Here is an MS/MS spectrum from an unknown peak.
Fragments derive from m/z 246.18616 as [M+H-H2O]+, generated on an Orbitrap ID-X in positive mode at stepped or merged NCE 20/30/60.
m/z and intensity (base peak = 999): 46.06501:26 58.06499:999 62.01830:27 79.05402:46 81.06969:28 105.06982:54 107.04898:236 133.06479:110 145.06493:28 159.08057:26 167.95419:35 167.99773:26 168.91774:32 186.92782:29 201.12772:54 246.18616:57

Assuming [M+H-H2O]+, subtracting the adduct gives 246.18616 + 17.0033 = 263.1894 Da for the neutral.
Mass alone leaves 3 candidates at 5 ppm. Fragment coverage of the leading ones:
C13H26FNO3 -0.8 ppm, 60%
C16H25NO2 +3.5 ppm, 92%
We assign C16H25NO2, which fits the MS/MS peaks best (+3.5 ppm; RDBE = 5).
Interpretation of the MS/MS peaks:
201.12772 C14H17O+, loss of dimethylamine or ethylamine (C2H7N)
133.06479 C9H9O+, loss of C7H15N
107.04898 C7H7O+, loss of C9H17N
105.06982 C8H9+, loss of C8H15NO
58.06499 C3H8N+, loss of C13H16O; dimethyliminium
Bond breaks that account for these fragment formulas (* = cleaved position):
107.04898 *C(*)c1ccc(O)cc1
58.06499 *CN(C)C
Which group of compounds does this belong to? Organic oxygen compounds > Organooxygen compounds > Alcohols and polyols
Thus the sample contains Desvenlafaxine (C16H25NO2), drawn as CN(C)CC(c1ccc(O)cc1)C1(O)CCCCC1.
This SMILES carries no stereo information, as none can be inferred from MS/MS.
